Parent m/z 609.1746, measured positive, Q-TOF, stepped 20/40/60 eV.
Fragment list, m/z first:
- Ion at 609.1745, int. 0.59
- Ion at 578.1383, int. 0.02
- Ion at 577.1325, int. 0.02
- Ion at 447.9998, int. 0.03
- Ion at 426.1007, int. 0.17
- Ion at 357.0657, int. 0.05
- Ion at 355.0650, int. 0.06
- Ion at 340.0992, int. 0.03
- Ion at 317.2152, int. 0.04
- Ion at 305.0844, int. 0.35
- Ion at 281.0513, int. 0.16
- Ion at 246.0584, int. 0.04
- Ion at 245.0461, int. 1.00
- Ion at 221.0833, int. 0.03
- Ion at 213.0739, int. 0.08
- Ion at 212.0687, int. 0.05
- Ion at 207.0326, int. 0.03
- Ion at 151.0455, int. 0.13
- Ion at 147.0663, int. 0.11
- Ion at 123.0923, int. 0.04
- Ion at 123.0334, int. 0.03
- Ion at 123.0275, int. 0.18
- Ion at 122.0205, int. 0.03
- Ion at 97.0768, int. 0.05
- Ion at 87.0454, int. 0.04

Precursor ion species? [2M+Na]+
Write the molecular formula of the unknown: C14H16ClN3O2
Molecular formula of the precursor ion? C28H32Cl2N6NaO4+
Key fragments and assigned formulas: 221.0833 C12H14ClN2+; 207.0326 C10H8ClN2O+; 122.0205 C4H5NNaO2+; 97.0768 C5H9N2+
Can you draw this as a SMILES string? C1C(OC)CN(Cc2ccc(Cl)cc2C#N)C1C(N)=O
